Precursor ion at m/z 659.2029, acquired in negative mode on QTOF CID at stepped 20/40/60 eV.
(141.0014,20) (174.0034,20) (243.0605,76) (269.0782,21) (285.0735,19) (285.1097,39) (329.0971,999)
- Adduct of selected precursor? [2M-H]-
- Formula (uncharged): C14H19FN2O4S
- Note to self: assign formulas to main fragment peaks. 243.0605 C10H12FN2O2S-
- Substructures: carboxylic acid, tertiary amine, sulfonamide, benzene ring, piperazine, aryl fluoride
- Structure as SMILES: O=C(O)CCCN1CCN(S(=O)(=O)c2ccccc2F)CC1
